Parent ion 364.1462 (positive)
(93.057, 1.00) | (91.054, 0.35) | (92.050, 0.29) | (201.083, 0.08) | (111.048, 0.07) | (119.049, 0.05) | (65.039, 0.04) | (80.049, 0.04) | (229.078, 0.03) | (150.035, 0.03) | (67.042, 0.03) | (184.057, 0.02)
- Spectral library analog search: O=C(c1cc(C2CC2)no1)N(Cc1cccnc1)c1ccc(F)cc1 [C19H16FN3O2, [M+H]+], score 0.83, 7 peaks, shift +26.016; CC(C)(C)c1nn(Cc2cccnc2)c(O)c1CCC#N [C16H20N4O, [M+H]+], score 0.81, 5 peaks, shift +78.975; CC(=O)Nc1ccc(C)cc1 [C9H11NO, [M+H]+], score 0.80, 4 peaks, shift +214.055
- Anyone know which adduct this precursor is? [M+H]+
- Which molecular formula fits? C21H18FN3O2
- Which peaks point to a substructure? 91.054 = benzyl/tropylium
- Report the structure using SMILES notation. n1cccc(CN(C(=O)NC2COc3ccccc32)c2ccc(F)cc2)c1
- MS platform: Bruker timsTOF Pro 2
- Collision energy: 60 eV
- Collision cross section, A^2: 187.9
